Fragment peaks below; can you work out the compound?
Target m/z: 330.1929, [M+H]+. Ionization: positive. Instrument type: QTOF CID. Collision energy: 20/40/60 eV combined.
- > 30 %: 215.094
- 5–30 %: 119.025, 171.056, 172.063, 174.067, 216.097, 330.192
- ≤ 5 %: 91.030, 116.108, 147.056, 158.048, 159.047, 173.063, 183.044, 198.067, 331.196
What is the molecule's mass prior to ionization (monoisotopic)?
329.1852
Which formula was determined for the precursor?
C17H24N5O2+
Which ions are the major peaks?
215.094 C11H11N4O+, 174.067 C9H8N3O+, 171.056 C10H7N2O+, 119.025 C6H3N2O+
Identify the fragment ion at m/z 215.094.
C11H11N4O+
Q: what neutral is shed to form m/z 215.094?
C6H13NO
Which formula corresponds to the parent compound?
C17H23N5O2
DBE:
9
Substructure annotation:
alcohol; urea; pyridine; piperidine; pyrazole
Structure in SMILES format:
Cc1cc(C)n(-c2ccc(NC(=O)N3CCCC(O)C3C)cn2)n1
